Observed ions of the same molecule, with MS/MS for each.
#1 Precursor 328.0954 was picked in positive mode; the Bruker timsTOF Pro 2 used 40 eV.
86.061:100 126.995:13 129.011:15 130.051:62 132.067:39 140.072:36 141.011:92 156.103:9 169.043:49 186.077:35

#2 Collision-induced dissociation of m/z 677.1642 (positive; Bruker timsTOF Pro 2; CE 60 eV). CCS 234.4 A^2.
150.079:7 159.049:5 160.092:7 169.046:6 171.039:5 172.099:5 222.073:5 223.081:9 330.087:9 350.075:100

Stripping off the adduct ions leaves 327.0881 from 328.0954 as [M+H]+, 327.0875 from 677.1642 as [2M+Na]+.
Question: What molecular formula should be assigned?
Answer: C15H18ClNO5
Question: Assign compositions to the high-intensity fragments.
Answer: from the [2M+Na]+ precursor, 350.075 C15H18ClNNaO5+, 222.073 C9H13NNaO4+, 172.099 C8H14NO3+
Question: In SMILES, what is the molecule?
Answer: CCC(Oc1ccccc1Cl)C(=O)N1CCOC(C(=O)O)C1
